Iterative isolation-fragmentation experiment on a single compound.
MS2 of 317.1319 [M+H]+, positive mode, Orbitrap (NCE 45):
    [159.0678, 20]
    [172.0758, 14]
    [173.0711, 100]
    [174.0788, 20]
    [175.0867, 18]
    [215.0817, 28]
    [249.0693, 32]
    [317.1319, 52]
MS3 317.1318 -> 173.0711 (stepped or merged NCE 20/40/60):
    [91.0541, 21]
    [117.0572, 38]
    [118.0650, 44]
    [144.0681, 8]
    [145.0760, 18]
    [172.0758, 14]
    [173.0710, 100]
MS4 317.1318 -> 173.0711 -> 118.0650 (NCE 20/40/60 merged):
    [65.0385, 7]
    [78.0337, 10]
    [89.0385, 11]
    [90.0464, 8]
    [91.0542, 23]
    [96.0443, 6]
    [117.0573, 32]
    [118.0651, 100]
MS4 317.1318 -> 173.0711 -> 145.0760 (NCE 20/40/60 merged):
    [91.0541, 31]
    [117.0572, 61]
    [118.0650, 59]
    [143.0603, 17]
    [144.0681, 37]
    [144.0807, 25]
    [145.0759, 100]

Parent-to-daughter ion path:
C17H21N2O2S+ -(C7H12OS)-> C10H9N2O+ -(C2HNO)-> C8H8N+
C17H21N2O2S+ -(C7H12OS)-> C10H9N2O+ -(CO)-> C9H9N2+
{"formula": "C17H20N2O2S", "smiles": "O=C(CSC1CCCC1)NCc1ccnc(-c2ccco2)c1"}
